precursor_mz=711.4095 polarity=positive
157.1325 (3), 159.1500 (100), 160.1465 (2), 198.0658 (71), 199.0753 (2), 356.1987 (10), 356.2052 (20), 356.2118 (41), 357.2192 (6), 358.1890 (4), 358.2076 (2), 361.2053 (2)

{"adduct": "[2M+H]+", "neutral_mass": "355.2008", "formula": "C19H25N5O2", "fragments": "198.0658 C11H8N3O+; 159.1500 C8H19N2O+; 157.1325 C8H17N2O+", "groups": "alcohol; tertiary amine; urea; benzene ring; piperazine; pyrimidine", "smiles": "CC(O)CN1CCN(C(=O)Nc2cnc(-c3ccccc3)nc2)C(C)C1", "name": "4-(2-hydroxypropyl)-2-methyl-N-(2-phenylpyrimidin-5-yl)piperazine-1-carboxamide", "instrument": "Bruker timsTOF Pro 2", "collision_energy": "stepped 20/40/60 eV", "ccs": "271.2"}
